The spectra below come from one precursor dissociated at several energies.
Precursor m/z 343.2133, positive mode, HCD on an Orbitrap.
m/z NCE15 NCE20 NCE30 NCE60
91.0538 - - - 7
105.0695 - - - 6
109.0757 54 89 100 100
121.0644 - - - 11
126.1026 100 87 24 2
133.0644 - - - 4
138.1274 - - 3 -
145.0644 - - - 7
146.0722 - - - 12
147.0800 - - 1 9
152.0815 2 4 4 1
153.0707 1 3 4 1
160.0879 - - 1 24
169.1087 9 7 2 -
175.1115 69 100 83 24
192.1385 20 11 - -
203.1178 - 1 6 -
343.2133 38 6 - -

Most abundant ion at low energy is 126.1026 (C6H12N3+); at high energy it is 109.0757 (C6H9N2+).
1. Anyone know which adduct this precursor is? [M+H]+
2. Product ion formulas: 192.1385 C12H18NO+, 175.1115 C12H15O+, 126.1026 C6H12N3+, 121.0644 C8H9O+, 109.0757 C6H9N2+
3. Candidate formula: C19H26N4O2
4. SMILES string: COc1cccc2c1CCCC(NC(=O)NCCc1cnn(C)c1)C2
5. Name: 1-{1-methoxy-6,7,8,9-tetrahydro-5H-benzo[7]annulen-6-yl}-3-[2-(1-methyl-1H-pyrazol-4-yl)ethyl]urea
